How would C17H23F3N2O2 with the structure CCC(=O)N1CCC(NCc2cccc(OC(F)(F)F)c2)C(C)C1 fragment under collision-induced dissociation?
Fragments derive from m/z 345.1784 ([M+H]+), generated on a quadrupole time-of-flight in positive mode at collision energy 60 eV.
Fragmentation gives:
strong (>30%): 98.097 [C6H12N+]
medium (5-30%): 68.050 [C4H6N+] 69.070 [C5H9+] 70.066 [C4H8N+] 83.030 109.045 175.037 [C8H6F3O+]
weak (<5%): 69.058 [C4H7N+] 79.055 [C6H7+] 81.070 [C6H9+] 96.081 [C6H10N+] 112.022
CCS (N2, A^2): 178.1
